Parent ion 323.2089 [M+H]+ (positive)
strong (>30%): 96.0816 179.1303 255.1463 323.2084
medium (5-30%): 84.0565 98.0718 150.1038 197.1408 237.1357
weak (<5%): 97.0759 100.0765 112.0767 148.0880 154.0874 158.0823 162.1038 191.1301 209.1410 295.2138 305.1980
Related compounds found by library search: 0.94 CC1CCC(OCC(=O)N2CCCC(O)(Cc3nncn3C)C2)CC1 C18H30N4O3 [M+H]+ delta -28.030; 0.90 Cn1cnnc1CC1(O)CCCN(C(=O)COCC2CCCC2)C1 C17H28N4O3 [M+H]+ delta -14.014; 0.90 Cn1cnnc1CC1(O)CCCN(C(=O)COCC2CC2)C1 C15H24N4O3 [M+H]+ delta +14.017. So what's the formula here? C16H26N4O3. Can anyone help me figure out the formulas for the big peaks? 255.1463 C11H19N4O3+; 237.1357 C11H17N4O2+; 197.1408 C9H17N4O+; 179.1303 C9H15N4+; 150.1038 C8H12N3+; 98.0718 C4H8N3+; 96.0816 C6H10N+; 84.0565 C3H6N3+. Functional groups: amide, alcohol, piperidine. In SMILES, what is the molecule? Cn1cnnc1CC1(O)CCCN(C(=O)COC2CCCC2)C1. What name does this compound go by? 2-(cyclopentyloxy)-1-{3-hydroxy-3-[(4-methyl-4H-1,2,4-triazol-3-yl)methyl]piperidin-1-yl}ethan-1-one. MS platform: Bruker timsTOF Pro 2. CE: 20/40/60 eV combined. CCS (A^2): 176.2.
